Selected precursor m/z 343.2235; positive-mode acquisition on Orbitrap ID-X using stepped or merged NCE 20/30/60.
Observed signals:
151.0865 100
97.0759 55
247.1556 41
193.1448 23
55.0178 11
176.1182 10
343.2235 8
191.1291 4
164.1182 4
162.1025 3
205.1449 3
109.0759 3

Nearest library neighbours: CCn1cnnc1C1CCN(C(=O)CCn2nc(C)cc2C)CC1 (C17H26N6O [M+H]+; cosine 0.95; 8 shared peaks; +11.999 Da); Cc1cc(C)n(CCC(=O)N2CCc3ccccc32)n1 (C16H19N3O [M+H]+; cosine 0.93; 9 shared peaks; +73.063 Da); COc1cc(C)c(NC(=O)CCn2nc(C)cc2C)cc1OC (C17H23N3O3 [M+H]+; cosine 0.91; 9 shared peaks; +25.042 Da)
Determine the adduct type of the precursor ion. [M+H]+
Theoretical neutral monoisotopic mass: 342.2168
Proposed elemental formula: C18H26N6O
Name: 1-[3-(5-CYCLOPROPYL-4H-1,2,4-TRIAZOL-3-YL)PIPERIDIN-1-YL]-3-(3,5-DIMETHYL-1H-PYRAZOL-1-YL)PROPAN-1-ONE
Candidate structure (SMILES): Cc1cc(C)n(CCC(=O)N2CCCC(c3n[nH]c(C4CC4)n3)C2)n1
